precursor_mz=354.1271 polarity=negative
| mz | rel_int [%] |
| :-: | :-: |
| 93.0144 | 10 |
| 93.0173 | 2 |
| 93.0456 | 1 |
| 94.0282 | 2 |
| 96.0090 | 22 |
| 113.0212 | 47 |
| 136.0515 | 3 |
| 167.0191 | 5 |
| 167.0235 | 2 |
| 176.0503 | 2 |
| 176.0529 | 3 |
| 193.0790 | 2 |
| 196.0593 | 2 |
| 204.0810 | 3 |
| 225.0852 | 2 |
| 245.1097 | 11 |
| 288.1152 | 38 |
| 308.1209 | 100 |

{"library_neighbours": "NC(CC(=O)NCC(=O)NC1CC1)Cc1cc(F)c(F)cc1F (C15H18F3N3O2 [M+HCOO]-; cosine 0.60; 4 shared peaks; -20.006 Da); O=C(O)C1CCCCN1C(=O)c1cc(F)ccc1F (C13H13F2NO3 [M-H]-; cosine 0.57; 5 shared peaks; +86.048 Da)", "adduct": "[M+HCOO]-", "formula": "C15H17F2N3O2", "fragments": "308.1209 C15H16F2N3O2-, 288.1152 C15H15FN3O2-, 167.0191 C8H3F2NO-, 113.0212 C6H3F2-, 93.0144 C6H2F-", "rdbe": "8", "smiles": "CCC(NC(=O)NCc1cc(C)no1)c1cc(F)ccc1F", "instrument": "Bruker timsTOF Pro 2", "collision_energy": "stepped 20/40/60 eV", "ccs": "182.6"}
